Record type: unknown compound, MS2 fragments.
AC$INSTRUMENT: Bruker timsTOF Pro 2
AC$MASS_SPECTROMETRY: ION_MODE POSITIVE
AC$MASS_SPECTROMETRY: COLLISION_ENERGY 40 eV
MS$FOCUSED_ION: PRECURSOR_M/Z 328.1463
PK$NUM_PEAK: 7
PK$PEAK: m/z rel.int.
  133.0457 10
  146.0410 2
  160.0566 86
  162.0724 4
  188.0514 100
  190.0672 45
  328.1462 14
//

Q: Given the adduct [M+H]+, what is the neutral mass? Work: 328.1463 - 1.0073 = 327.1390 Da.
Elemental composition C18H18FN3O2 (+2.2 ppm, RDBE 11), picked from 41 formulas within 10 ppm.
Fragments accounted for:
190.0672 C11H9FNO+, loss of C7H10N2O
188.0514 C11H7FNO+, loss of C7H12N2O
162.0724 C10H9FN+, loss of C8H10N2O2
160.0566 C10H7FN+, loss of C8H12N2O2
Pretty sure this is Cc1nc2cc(F)ccc2cc1C(=O)N1CCC2(CNC(=O)C2)C1 - formula checks out as C18H18FN3O2.
